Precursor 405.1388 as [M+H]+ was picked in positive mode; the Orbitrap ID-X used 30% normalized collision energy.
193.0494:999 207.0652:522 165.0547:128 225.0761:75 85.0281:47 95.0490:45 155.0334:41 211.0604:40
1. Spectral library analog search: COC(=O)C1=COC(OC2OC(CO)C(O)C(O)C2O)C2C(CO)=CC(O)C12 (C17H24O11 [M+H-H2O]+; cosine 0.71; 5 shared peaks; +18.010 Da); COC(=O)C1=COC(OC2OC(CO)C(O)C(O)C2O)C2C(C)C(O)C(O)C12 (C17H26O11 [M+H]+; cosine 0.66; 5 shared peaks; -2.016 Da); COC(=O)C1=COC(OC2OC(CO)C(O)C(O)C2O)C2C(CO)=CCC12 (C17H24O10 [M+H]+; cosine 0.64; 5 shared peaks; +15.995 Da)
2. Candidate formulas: C17H24O11 (-0.8 ppm), C19H27ClFO4P (-1.1 ppm), C18H25FO7S (+2.5 ppm), C10H20F3N8O4P (+4.5 ppm); 83 CHNOPSFCl formulas within 5 ppm
3. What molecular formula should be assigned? C17H24O11
4. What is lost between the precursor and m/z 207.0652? C6H14O7
5. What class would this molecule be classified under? Prenol lipids / Terpene glycosides
6. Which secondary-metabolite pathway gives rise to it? Terpenoids / Monoterpenoids / Iridoids monoterpenoids
7. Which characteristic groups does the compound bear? ester; ketone; alcohol; methoxy; glycoside
8. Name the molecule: Hastatoside
9. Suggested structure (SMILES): C12C(C)CC(=O)C1(O)C(C(=O)OC)=COC2OC1OC(CO)C(O)C(O)C1O
